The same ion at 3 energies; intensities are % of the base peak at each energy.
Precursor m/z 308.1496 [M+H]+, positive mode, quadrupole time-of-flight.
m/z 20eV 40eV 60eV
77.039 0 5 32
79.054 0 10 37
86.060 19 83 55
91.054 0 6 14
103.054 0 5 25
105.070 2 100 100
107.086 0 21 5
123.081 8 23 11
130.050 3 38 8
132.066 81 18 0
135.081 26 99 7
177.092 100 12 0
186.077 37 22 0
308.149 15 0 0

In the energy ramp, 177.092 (C11H13O2+) starts as the base peak and 105.070 (C8H9+) ends as it.
FRAGMENTS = 186.077 C8H12NO4+, 177.092 C11H13O2+, 135.081 C9H11O+, 132.066 C5H10NO3+, 130.050 C5H8NO3+, 123.081 C8H11O+, 107.086 C8H11+, 105.070 C8H9+
FORMULA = C16H21NO5
SMILES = O=C(O)C1COCCN1C(=O)CCOc1cc(C)cc(C)c1
NAME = 4-[3-(3,5-dimethylphenoxy)propanoyl]morpholine-3-carboxylic acid
